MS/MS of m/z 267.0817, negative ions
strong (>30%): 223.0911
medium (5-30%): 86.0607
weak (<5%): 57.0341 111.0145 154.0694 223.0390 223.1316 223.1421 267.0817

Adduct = [M-H]-
Formula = C12H16N2O3S
Precursor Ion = C12H15N2O3S-
Fragments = 223.0911 C11H15N2OS-, 86.0607 C4H8NO-
Rdbe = 6
Groups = carboxylic acid, lactam, tertiary amine, piperazine, thiophene
Name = 3-[(2,2-dimethyl-3-oxopiperazin-1-yl)methyl]thiophene-2-carboxylic acid
Smiles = CC1(C)C(=O)NCCN1Cc1ccsc1C(=O)O
Instrument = Orbitrap ID-X
Collision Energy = NCE 20
